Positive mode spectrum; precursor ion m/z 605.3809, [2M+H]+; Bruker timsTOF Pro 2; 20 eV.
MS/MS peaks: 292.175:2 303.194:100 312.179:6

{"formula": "C15H22N6O", "rdbe": "8"}
